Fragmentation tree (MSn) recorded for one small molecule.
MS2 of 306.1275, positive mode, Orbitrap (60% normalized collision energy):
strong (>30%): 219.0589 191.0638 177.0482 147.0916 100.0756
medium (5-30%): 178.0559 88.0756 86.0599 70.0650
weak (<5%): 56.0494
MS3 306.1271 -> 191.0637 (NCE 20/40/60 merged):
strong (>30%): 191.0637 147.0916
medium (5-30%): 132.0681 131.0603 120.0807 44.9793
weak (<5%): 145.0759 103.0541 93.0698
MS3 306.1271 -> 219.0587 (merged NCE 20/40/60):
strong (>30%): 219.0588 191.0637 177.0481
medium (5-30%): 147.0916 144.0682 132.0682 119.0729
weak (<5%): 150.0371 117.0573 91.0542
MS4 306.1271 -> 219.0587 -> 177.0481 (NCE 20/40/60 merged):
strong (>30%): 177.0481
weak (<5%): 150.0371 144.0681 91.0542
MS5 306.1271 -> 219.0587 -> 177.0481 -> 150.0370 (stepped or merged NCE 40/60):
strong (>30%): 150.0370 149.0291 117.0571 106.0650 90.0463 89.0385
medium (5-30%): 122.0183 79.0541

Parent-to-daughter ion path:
C15H20N3O2S+ -(C5H9NO2)-> C10H11N2S+
C15H20N3O2S+ -(C4H9NO)-> C11H11N2OS+ -(C2H2O)-> C9H9N2S+ -(CHN)-> C8H8NS+
ADDUCT	[M+H]+
FORMULA	C15H19N3O2S
SMILES	Cc1ccc2[nH]c(SCC(=O)N3CCOCC3)nc2c1C
